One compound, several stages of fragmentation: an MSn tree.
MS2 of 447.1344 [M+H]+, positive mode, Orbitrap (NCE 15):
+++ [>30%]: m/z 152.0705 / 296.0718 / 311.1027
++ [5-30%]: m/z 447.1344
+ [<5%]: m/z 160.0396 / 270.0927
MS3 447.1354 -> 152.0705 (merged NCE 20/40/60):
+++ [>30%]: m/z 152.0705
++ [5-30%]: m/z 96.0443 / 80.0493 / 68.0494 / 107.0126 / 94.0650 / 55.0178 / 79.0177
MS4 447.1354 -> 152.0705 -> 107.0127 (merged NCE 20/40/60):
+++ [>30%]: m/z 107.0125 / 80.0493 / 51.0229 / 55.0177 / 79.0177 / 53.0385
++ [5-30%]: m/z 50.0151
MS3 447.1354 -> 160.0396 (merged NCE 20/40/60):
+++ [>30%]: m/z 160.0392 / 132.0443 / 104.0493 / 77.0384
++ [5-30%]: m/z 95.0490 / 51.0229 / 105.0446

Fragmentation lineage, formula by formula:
C25H20FN2O5+ -(C17H10FNO3)-> C8H10NO2+ -(C2H7N)-> C6H3O2+
C25H20FN2O5+ -(C16H14FNO3)-> C9H6NO2+
FORMULA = C25H19FN2O5
SMILES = O=C(Cc1ccc(F)cc1)Nc1c(C(=O)Nc2ccc3c(c2)OCCO3)oc2ccccc12
